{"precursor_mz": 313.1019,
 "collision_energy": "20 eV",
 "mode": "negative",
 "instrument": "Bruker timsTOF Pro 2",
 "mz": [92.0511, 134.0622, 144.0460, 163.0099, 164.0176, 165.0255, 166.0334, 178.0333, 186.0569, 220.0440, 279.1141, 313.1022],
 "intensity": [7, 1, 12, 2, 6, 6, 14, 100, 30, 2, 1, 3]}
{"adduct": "[M-H]-", "formula": "C17H18N2O2S", "groups": "amide, thioether, benzene ring", "smiles": "CC(SCC(=O)Nc1ccccc1)C(=O)Nc1ccccc1"}
